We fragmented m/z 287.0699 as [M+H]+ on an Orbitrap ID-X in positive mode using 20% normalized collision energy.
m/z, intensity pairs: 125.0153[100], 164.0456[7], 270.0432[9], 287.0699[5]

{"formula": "C14H11ClN4O", "fragments": "270.0432 C14H9ClN3O+; 125.0153 C7H6Cl+", "smiles": "O=C(NCc1cccc(Cl)c1)c1cc2ncccn2n1", "name": "N-(3-chlorobenzyl)pyrazolo[1,5-a]pyrimidine-2-carboxamide"}
